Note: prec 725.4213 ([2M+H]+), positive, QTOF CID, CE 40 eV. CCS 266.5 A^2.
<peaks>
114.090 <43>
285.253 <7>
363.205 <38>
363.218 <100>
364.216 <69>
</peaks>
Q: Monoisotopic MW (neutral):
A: 362.2066
Q: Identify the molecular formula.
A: C17H26N6O3
Q: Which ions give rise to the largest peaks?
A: 114.090 C6H12NO+
Q: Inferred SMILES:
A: Cc1cc(NC(=O)NC(c2nc(C(C)C)no2)C2CCOCC2)nn1C
